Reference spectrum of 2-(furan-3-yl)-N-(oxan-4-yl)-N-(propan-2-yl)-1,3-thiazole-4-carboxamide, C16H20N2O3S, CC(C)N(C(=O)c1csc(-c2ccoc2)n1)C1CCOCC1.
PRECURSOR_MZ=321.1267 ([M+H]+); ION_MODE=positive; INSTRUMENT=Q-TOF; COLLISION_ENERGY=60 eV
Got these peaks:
strong (>30%): 177.996 150.001 106.029
medium (5-30%): 122.006 118.029 94.995
weak (<5%): 177.012 84.975 122.990 78.035 98.990 149.017 196.006
CCS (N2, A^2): 174.1
